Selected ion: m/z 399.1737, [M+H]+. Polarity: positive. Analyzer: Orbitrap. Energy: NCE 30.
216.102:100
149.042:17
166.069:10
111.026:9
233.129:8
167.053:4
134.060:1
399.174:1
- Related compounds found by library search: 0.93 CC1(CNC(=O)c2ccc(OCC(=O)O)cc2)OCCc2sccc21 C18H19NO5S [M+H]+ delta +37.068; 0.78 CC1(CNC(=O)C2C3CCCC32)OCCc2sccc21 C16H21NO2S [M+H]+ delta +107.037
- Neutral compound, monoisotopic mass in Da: 398.1664
- Formulas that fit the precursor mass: C22H26N2O3S (0.0 ppm), C12H22ClF3N10 (-1.3 ppm), C25H22F4 (+1.7 ppm), C19H33ClF2S2 (-4.0 ppm); 60 CHNOPSFCl formulas within 5 ppm
- Proposed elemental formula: C22H26N2O3S
- Can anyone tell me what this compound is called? N-({4-methyl-4H,6H,7H-thieno[3,2-c]pyran-4-yl}methyl)-4-[(2-oxopiperidin-1-yl)methyl]benzamide
- Compound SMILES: CC1(CNC(=O)c2ccc(CN3CCCCC3=O)cc2)OCCc2sccc21
